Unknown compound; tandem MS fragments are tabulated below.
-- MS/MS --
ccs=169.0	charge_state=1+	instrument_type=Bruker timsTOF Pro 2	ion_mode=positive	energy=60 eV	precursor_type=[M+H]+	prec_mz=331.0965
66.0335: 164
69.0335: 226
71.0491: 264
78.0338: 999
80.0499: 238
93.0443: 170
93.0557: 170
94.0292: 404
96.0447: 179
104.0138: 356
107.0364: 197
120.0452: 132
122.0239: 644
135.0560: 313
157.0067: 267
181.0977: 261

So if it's [M+H]+, the molecule itself is 331.0965 - 1.0073 = 330.0892 Da.
The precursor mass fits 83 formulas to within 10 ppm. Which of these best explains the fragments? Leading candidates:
C12H16FN4O4P -0.3 ppm, 100%
C11H12F2N6O4 +1.3 ppm, 100%
C13H18N2O6S +2.0 ppm, 100%
C15H15N4O3P +3.2 ppm, 100%
No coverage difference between C13H18N2O6S and C11H12F2N6O4 was observed; formula = C13H18N2O6S (+2.0 ppm, RDBE 6).
Fragment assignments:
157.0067 C5H5N2O2S+, loss of C8H14O4
122.0239 C6H4NO2+, loss of C7H15NO4S
104.0138 C6H2NO+, loss of C7H17NO5S
94.0292 C5H4NO+, loss of C8H15NO5S
78.0338 C5H4N+, loss of C8H15NO6S
Bond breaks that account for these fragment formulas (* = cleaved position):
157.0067 *NS(=O)(=O)c1ccc(*)nc1
122.0239 *c1ccc(C(=O)O)nc1
104.0138 *C(=O)c1ccc(*)cn1
78.0338 *c1ccc(*)nc1
Structure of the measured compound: 5-{[1-(oxolan-3-yloxy)propan-2-yl]sulfamoyl}pyridine-2-carboxylic acid, C13H18N2O6S, CC(COC1CCOC1)NS(=O)(=O)c1ccc(C(=O)O)nc1.
